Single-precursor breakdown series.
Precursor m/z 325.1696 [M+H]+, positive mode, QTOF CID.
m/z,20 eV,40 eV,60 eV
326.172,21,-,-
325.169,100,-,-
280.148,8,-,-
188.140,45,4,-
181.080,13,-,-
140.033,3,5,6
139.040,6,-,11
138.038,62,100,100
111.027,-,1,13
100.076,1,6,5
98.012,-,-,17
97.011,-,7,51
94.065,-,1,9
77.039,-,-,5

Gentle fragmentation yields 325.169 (C15H25N4O2S+) as the main ion, while stronger fragmentation makes 138.038 (C7H8NS+) the main ion.
Q: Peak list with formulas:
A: 188.140 C8H18N3O2+, 181.080 C9H13N2S+, 138.038 C7H8NS+
Q: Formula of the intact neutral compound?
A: C15H24N4O2S
Q: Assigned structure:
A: CN1CCOC(CN(CC(N)=O)Cc2nc3c(s2)CCC3)C1
Q: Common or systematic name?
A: 2-[({4H,5H,6H-cyclopenta[d][1,3]thiazol-2-yl}methyl)[(4-methylmorpholin-2-yl)methyl]amino]acetamide
